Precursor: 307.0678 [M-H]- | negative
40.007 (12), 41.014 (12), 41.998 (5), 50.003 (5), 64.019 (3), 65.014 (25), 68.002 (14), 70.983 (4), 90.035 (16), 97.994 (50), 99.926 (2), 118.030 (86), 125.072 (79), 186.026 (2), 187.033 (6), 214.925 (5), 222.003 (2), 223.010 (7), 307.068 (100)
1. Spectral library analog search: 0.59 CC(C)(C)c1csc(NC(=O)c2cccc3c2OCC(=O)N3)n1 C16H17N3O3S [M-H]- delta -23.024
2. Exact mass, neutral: 308.0750
3. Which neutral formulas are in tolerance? C15H17ClN2OS (+0.2 ppm), C12H12N4O6 (-2.0 ppm), C11H16O10 (+2.4 ppm), C11H18FN2O3PS (-2.9 ppm), C18H10F2N2O (-3.4 ppm); 31 CHNOPSFCl formulas within 5 ppm
4. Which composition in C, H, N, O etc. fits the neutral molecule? C15H17ClN2OS
5. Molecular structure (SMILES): CCCCC(=O)Nc1ncc(Cc2ccccc2Cl)s1
6. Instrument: Orbitrap ID-X, MSn scans merged into one pseudo-MS2
7. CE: merged NCE 20/40/45/60
